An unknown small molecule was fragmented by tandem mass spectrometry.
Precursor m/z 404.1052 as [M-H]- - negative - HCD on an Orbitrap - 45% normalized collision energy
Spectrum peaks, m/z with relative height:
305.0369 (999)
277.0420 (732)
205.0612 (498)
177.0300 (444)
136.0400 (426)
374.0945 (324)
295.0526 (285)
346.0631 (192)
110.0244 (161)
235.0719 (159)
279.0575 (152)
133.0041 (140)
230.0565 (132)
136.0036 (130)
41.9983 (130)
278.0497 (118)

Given [M-H]-, one obtains M = 404.1052 + 1.0073 = 405.1125 Da.
formula_candidates=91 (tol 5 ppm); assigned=C19H17F2N3O5; error=-2.8 ppm; rdbe=12
Candidate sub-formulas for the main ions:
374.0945 C18H14F2N3O4-, loss of formaldehyde (CH2O)
205.0612 C10H9N2O3-, loss of C9H7F2NO2
177.0300 C8H5N2O3-, loss of C11H11F2NO2
136.0400 C7H6NO2-, loss of C12H10F2N2O3
110.0244 C5H4NO2-, loss of C14H12F2N2O3
Observed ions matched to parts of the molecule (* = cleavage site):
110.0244 *C(=O)N1C(C)COC1*
Verdict: Cabotegravir, formula C19H17F2N3O5, SMILES CC1COC2Cn3cc(C(=O)NCc4ccc(F)cc4F)c(=O)c(O)c3C(=O)N12.
What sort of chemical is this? Pyridines and derivatives / Pyridinecarboxylic acids and derivatives
